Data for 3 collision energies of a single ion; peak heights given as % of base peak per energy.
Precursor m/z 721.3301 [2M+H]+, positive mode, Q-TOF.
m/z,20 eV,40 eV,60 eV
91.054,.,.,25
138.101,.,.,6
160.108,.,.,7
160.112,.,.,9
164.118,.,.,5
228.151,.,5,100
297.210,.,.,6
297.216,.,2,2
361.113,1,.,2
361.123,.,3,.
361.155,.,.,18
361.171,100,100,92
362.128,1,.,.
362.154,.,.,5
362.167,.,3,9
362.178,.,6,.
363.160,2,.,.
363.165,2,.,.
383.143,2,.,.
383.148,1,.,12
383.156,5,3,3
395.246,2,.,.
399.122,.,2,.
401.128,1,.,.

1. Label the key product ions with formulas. 91.054 C7H7+
2. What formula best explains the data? C18H24N4O2S
3. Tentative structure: O=S(=O)(Cc1ccccc1)N1CCCC1c1nnc2n1CCCCC2
